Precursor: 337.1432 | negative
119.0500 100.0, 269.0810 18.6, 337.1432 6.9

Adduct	[M-H]-
Neutral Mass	338.1518
Candidate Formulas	C16H22F4O3 (-0.1 ppm), C11H20F2N6O4 (-2.8 ppm), C19H24F2OS (-3.3 ppm), C21H22O4 (-3.9 ppm); 29 CHNOPSFCl formulas within 5 ppm
Formula	C21H22O4
Neutral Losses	C5H8 (isoprene (C5H8)) to 269.0810
Class	Flavans
Np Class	Shikimates and Phenylpropanoids / Flavonoids / Flavanones
Smiles	COc1cc2c(cc1CC=C(C)C)C(=O)CC(c1ccc(O)cc1)O2
Name	Bavachinin
Reported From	Cullen corylifolium
Instrument	Orbitrap ID-X
Collision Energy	30% (normalized)
